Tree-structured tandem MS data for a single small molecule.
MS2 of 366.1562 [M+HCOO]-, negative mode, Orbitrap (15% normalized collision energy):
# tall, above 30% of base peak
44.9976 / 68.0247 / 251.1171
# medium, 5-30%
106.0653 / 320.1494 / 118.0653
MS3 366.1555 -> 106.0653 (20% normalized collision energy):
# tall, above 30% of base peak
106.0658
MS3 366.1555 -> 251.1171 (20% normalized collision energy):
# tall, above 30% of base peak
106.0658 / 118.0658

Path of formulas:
C19H20N5O3- -(C12H12N4O3)-> C7H8N-
Question: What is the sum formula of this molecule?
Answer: C18H19N5O
Question: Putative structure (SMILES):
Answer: Cc1cccc(NC(=O)NC(Cn2nccn2)c2ccccc2)c1
